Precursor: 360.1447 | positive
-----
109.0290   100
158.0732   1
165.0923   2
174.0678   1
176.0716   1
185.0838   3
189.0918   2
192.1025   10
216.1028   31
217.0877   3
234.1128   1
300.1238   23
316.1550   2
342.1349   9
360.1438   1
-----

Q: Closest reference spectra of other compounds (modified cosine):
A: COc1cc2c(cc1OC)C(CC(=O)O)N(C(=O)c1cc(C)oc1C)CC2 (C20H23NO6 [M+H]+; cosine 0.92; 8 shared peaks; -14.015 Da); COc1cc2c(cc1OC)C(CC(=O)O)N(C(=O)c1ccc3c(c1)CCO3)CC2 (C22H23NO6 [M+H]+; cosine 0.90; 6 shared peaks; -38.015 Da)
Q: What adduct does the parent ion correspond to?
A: [M+H]+
Q: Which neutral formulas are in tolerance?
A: C19H21NO6 (+1.5 ppm), C10H24ClFN7O2P (-7.6 ppm), C16H25NO6S (-7.9 ppm), C17H20F3NO4 (+8.3 ppm), C11H22FN3O9 (+9.5 ppm); 69 CHNOPSFCl formulas within 10 ppm
Q: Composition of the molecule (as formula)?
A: C19H21NO6
Q: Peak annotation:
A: 300.1238 C17H18NO4+; 216.1028 C13H14NO2+; 109.0290 C6H5O2+
Q: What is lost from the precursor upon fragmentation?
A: C2H4O2 (acetic acid) to 300.1238
Q: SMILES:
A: c12cc(OC)c(OC)cc1C(CC(=O)O)N(C(=O)c1ccoc1C)CC2
Q: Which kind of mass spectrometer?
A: Bruker timsTOF Pro 2
Q: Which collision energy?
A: stepped 20/40/60 eV
Q: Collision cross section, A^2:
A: 185.7
